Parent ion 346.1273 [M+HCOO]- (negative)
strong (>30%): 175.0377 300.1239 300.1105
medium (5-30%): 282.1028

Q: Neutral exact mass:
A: 301.1290
Q: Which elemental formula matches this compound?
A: C15H18F3NO2
Q: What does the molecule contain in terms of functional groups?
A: amide; benzene ring; trifluoromethyl
Q: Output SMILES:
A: Cc1cc(C(F)(F)F)ccc1OCC(=O)NCC1CCC1
Q: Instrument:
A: Bruker timsTOF Pro 2
Q: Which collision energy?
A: 20 eV
Q: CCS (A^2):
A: 190.6
